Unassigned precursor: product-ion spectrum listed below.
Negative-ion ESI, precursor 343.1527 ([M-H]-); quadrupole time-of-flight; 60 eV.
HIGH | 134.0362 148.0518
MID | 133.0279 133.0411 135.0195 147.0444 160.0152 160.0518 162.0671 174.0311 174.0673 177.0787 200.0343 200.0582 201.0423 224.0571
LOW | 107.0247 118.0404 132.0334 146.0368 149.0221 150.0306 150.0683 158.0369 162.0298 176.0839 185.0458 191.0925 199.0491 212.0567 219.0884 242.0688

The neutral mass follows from [M-H]- as 343.1527 + 1.0073 = 344.1600 Da.
The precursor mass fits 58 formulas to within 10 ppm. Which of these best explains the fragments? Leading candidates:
C16H20N6O3 +0.8 ppm, 100%
C16H28N2O2S2 +2.2 ppm, 99%
C10H21N10O2P +3.8 ppm, 94%
Best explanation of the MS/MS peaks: C16H20N6O3 (+0.8 ppm, RDBE 10).
Annotated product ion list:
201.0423 C9H5N4O2-, loss of C7H14N2O
162.0671 C8H8N3O-, loss of C8H11N3O2
160.0518 C8H6N3O-, loss of C8H13N3O2
148.0518 C7H6N3O-, loss of C9H13N3O2
134.0362 C6H4N3O-, loss of C10H15N3O2
Matched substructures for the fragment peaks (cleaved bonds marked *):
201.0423 *Oc1ccc(NC(=O)c2cc[nH]n2)c(*)n1
Top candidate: N-[2-(4-acetylpiperazin-1-yl)-6-methoxypyridin-3-yl]-1H-pyrazole-3-carboxamide, C16H20N6O3, SMILES COc1ccc(NC(=O)c2cc[nH]n2)c(N2CCN(C(C)=O)CC2)n1
